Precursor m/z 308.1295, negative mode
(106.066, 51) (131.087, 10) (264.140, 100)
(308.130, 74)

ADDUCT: [M-H]-
NEUTRAL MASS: 309.1365
FORMULA: C19H19NO3
FRAGMENTS: 264.140 C18H18NO-; 131.087 C10H11-; 106.066 C7H8N-
NEUTRAL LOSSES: CO2 (carbon dioxide) to 264.140
GROUPS: carboxylic acid, amide, benzene ring
SMILES: Cc1cccc(C2(C(=O)Nc3ccc(C)c(C(=O)O)c3)CC2)c1
INSTRUMENT: Bruker timsTOF Pro 2
COLLISION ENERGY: 20/40/60 eV combined
CCS: 178.6
